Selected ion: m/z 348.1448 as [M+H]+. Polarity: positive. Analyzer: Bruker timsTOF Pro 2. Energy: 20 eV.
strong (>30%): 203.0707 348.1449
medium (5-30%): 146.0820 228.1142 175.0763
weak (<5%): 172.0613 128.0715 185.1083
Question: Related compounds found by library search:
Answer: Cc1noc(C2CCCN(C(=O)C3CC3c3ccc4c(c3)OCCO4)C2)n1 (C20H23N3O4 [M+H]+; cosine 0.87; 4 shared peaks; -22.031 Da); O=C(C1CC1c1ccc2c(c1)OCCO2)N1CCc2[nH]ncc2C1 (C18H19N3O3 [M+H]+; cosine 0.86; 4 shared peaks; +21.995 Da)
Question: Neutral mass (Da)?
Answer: 347.1369
Question: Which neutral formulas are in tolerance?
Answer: C18H21NO6 (+1.8 ppm), C14H25F4NS2 (+3.1 ppm), C12H22FN7S2 (+3.8 ppm), C11H21F4N5OS (-8.0 ppm); 64 CHNOPSFCl formulas within 10 ppm
Question: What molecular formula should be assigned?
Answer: C18H21NO6
Question: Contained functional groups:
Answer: carboxylic acid, amide, alcohol, benzene ring, piperidine
Question: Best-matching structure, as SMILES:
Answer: c1(C2CC2C(=O)N2CCC(O)(C(=O)O)CC2)ccc2c(c1)OCCO2
Question: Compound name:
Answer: 1-[2-(2,3-dihydro-1,4-benzodioxin-6-yl)cyclopropanecarbonyl]-4-hydroxypiperidine-4-carboxylic acid
